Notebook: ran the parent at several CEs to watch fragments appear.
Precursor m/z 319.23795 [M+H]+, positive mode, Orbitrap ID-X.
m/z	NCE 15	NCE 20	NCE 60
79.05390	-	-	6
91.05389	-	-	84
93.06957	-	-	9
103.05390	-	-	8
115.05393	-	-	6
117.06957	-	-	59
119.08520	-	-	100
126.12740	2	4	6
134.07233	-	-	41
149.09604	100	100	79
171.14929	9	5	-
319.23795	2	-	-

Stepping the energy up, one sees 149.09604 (C10H13O+) lose its lead to 119.08520 (C9H11+).
1. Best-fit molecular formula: C19H30N2O2
2. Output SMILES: COc1ccc(C)cc1C(C)NC(=O)C(N)CC1CCCCC1
